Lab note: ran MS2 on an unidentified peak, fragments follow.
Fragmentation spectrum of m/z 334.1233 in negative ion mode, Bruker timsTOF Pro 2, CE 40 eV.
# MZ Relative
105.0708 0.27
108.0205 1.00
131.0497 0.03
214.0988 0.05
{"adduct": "[M-H]-", "precursor_ion": "C16H20N3O3S-", "formula": "C16H21N3O3S", "groups": "amide, sulfone, benzene ring, pyrazole", "smiles": "CCS(=O)(=O)CCn1cc(NC(=O)Cc2ccccc2C)cn1"}
